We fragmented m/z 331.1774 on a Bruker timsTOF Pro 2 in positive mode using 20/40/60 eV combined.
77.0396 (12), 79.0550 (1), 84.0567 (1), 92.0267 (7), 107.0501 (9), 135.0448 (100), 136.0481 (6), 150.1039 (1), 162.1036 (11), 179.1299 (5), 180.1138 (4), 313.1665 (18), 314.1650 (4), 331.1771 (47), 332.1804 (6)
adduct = [M+H]+
formula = C17H22N4O3
neutral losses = H2O (water) to 313.1665
smiles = COc1ccc(C(=O)NCC2CC(c3nncn3C)CC2O)cc1
